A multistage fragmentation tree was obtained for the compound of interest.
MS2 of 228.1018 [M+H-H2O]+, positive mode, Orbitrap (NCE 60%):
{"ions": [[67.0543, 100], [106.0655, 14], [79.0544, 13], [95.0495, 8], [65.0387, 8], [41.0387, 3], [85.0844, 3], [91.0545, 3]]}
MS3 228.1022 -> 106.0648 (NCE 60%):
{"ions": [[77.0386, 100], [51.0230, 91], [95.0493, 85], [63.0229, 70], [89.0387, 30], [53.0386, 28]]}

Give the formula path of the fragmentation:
C14H14NO2+ -(C7H6O2)-> C7H8N+
Formula	C14H15NO3
Smiles	Cc1ccc(NC(=O)C2CC=CC2)cc1C(=O)O
